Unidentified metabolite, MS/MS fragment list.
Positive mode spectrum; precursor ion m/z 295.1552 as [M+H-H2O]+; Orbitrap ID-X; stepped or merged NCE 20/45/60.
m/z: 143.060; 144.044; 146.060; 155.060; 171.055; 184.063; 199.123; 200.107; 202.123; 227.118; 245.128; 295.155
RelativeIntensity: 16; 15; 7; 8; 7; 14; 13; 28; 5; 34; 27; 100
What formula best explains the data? C17H20N4O2. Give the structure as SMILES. CC(C)Cn1ccc2c(OCC(=O)Nc3ccn[nH]3)cccc21.
